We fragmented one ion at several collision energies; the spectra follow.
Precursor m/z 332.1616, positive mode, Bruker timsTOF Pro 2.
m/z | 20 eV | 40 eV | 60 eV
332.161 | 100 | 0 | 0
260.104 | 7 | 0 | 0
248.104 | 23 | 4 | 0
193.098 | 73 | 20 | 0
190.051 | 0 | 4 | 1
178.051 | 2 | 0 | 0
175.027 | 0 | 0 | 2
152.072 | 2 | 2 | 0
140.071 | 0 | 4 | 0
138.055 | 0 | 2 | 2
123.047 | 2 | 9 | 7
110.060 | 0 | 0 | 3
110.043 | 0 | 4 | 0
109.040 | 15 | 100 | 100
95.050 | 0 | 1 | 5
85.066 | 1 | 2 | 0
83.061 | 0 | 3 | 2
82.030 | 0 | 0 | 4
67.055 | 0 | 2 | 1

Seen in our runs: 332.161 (C17H22N3O4+) tops the low-energy scan, 109.040 (C5H5N2O+) tops the high-energy scan.
- Precursor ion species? [M+H]+
- Major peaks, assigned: 248.104 C12H14N3O3+; 193.098 C10H13N2O2+; 109.040 C5H5N2O+
- Predicted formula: C17H21N3O4
- Identify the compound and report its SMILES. COc1ccc(O)c(NC(=O)c2cnn(C3CCOCC3)c2C)c1
